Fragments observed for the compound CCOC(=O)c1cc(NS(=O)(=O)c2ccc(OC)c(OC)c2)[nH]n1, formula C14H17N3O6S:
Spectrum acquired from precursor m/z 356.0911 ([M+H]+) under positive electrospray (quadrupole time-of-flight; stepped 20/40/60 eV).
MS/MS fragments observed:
77.0386	7	C6H5+
81.0323	7
94.0413	5	C4H4N3+
95.0490	6	C6H7O+
109.0275	9
122.0362	5	C5H4N3O+
123.0443	10	C7H7O2+
124.0517	5	C5H6N3O+
137.0603	15	C8H9O2+
138.0680	30
153.0553	6
155.0862	13
185.0274	39	C8H9O3S+
310.0497	100	C12H12N3O5S+
312.0479	8
356.0916	13	C14H18N3O6S+
